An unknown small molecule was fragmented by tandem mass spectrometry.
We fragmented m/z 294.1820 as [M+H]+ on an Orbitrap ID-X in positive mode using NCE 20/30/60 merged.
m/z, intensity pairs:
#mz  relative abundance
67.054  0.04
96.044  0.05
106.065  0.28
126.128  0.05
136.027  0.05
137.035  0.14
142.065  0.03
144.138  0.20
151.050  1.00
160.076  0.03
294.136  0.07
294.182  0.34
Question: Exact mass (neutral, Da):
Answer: 293.1739
Question: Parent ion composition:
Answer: C15H24N3O3+
Question: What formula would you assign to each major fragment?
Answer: 151.050 C7H7N2O2+; 144.138 C8H18NO+; 137.035 C6H5N2O2+; 126.128 C8H16N+; 106.065 C7H8N+
Question: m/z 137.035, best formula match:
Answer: C6H5N2O2+
Question: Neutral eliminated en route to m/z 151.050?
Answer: C8H17NO
Question: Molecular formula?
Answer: C15H23N3O3
Question: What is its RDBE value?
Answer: 6
Question: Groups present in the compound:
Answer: alcohol, methoxy, urea, pyridine
Question: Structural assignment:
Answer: COc1cc(NC(=O)N2CCC(O)CC(C)(C)C2)ccn1
